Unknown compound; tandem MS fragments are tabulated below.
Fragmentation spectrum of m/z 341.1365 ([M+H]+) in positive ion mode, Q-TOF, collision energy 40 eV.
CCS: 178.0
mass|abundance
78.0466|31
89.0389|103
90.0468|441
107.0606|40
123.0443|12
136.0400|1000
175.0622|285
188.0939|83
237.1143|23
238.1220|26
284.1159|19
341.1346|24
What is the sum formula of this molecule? C16H16N6O3. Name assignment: N,5,7-trimethyl-N-[(3-nitrophenyl)methyl]-[1,2,4]triazolo[1,5-a]pyrimidine-2-carboxamide. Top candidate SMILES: Cc1cc(C)n2nc(C(=O)N(C)Cc3cccc([N+](=O)[O-])c3)nc2n1.
